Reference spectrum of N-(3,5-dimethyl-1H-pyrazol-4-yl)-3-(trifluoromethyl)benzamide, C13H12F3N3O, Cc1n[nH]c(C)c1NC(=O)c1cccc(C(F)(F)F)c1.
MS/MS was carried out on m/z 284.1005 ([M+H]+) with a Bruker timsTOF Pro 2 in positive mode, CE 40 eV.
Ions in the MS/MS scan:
m/z & intensidade \\
284.1013 & 2 \\
266.0908 & 5 \\
173.0225 & 100 \\
145.0266 & 58 \\
95.0612 & 18 \\
Ion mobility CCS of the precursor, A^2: 171.7
